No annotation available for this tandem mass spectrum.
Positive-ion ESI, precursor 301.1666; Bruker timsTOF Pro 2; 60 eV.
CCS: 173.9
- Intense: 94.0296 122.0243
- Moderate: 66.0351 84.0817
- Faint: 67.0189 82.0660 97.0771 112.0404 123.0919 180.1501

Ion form [M+H]+; neutral M computed as 301.1666 - 1.0073 = 300.1593.
Mass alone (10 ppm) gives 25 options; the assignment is C16H20N4O2, error +2.3 ppm, RDBE 9.
Fragment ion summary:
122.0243 C6H4NO2+, loss of C10H17N3
97.0771 C5H9N2+, loss of C11H12N2O2
94.0296 C5H4NO+, loss of C11H17N3O
84.0817 C5H10N+, loss of C11H11N3O2; tetrahydropyridinium (piperidine type)
67.0189 C4H3O+, loss of C12H18N4O
66.0351 C4H4N+, loss of C12H17N3O2
Pretty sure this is 3-[4-(1-ethyl-1H-pyrazol-4-yl)piperidine-1-carbonyl]pyridin-2-ol, C16H20N4O2, SMILES CCn1cc(C2CCN(C(=O)c3cccnc3O)CC2)cn1.
